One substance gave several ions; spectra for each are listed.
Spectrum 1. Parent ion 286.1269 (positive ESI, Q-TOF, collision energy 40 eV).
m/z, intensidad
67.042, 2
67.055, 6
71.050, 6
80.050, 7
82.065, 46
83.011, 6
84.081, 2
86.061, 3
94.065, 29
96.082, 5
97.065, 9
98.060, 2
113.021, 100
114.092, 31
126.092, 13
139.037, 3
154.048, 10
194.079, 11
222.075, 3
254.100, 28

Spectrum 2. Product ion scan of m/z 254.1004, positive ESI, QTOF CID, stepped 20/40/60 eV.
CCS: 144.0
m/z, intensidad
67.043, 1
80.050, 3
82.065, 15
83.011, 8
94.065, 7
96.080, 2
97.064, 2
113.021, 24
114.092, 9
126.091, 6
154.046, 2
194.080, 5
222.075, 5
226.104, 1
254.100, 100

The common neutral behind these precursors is 285.1196 from 286.1269 as [M+H]+; 285.1193 from 254.1004 as [M+H-CH3OH]+.
Formula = C11H18F3NO4
Fragments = from the [M+H]+ precursor, 254.100 C10H15F3NO3+; 114.092 C6H12NO+; 113.021 C3H4F3O+; 94.065 C6H8N+; 82.065 C5H8N+
Smiles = COCC1CC(OC)CN1C(=O)COCC(F)(F)F
